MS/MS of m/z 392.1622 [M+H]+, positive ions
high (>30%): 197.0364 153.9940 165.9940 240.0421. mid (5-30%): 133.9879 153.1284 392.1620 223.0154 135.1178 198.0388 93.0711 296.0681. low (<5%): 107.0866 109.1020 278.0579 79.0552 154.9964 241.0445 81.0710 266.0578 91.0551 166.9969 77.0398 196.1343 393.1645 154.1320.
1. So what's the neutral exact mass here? 391.1541
2. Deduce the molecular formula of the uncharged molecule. C17H24F3N3O2S
3. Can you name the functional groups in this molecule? urea, thiazole, trifluoromethyl
4. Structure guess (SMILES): c1sc(CN(C)C(=O)NC2CCOC3(CCCCC3)C2)nc1C(F)(F)F
5. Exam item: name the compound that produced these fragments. 3-methyl-1-{1-oxaspiro[5.5]undecan-4-yl}-3-{[4-(trifluoromethyl)-1,3-thiazol-2-yl]methyl}urea
6. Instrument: Bruker timsTOF Pro 2
7. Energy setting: stepped 20/40/60 eV
8. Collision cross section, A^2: 184.3
